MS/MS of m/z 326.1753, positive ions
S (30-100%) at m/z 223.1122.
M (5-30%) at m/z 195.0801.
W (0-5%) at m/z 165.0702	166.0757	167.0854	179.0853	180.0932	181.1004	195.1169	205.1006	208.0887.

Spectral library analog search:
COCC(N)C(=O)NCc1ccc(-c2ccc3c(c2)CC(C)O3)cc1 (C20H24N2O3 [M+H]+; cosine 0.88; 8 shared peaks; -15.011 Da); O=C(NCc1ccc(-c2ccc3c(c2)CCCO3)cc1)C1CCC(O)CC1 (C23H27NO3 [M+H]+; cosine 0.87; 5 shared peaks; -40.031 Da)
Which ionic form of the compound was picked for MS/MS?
[M+H]+
Formulas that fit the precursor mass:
C20H23NO3 (+0.7 ppm), C13H23N7OS (-1.4 ppm), C15H26F3NOS (-2.1 ppm), C17H24FNO4 (-2.8 ppm); 31 CHNOPSFCl formulas within 10 ppm
Write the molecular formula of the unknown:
C20H23NO3
Loss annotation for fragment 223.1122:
C4H9NO2
Rings/DBs:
10
Moieties:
amide; alcohol; benzene ring
Identify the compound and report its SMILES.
CC1Cc2cc(-c3ccc(CNC(=O)C(C)(C)O)cc3)ccc2O1
MS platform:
Bruker timsTOF Pro 2
Energy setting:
40 eV
CCS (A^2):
190.3
